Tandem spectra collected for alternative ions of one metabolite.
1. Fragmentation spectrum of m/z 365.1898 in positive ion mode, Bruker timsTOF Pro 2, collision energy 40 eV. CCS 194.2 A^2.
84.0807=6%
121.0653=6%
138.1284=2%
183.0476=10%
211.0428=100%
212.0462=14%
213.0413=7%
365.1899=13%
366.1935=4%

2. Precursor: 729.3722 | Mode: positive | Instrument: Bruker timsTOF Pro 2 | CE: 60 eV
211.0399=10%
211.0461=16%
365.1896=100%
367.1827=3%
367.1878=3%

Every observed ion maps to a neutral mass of 364.1825 from 365.1898 as [M+H]+; 364.1825 from 729.3722 as [2M+H]+.
- Best-fit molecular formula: C19H28N2O3S
- Product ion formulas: from the [M+H]+ precursor, 211.0428 C10H11O3S+, 183.0476 C9H11O2S+, 121.0653 C8H9O+, 84.0807 C5H10N+
- Structure, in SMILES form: Cc1cc(S(C)(=O)=O)cc(C(=O)N2CCCCC2C2CCNC2)c1C
- Name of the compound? 1-(5-methanesulfonyl-2,3-dimethylbenzoyl)-2-(pyrrolidin-3-yl)piperidine
